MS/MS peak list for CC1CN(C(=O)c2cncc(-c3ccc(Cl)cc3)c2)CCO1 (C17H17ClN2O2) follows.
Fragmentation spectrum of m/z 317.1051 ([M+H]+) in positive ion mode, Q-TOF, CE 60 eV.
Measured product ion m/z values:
78.0342   4 (C5H4N+)
126.0469   3
127.0546   41
128.0624   50
151.0188   7
152.0500   3 (C11H6N+)
152.0620   3
153.0581   9 (C11H7N+)
154.0658   100 (C11H8N+)
155.0729   67 (C11H9N+)
161.0162   2
162.0113   3
163.0318   8
167.0733   4
188.0265   13 (C11H7ClN+)
189.0335   9
190.0428   37 (C11H9ClN+)
218.0375   15 (C12H9ClNO+)
Collision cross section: 182.0
